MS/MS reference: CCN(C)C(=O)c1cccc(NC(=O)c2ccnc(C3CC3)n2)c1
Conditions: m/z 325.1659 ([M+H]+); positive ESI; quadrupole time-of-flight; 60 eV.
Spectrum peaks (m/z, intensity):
Large (>30%): 119.061 [C7H7N2+]; 146.026 [C8H4NO2+]; 92.050 [C6H6N+]; 90.034 [C6H4N+]; 118.030 [C7H4NO+]
Medium (5-30%): 116.050 [C8H6N+]; 171.057 [C10H7N2O+]; 200.058; 143.061 [C9H7N2+]; 144.045 [C9H6NO+]; 75.024 [C6H3+]; 147.069
CCS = 186.8
